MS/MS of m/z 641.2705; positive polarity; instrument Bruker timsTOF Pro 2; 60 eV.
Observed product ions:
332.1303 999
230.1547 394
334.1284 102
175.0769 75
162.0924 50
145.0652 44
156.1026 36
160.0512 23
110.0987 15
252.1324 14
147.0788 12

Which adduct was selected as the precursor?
[2M+Na]+
Deduce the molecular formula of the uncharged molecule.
C16H23NO3S
Fragment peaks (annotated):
162.0924 C10H12NO+; 145.0652 C10H9O+
Any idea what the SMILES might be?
CC(C)(CCS(C)(=O)=O)NC(=O)C1CC1c1ccccc1
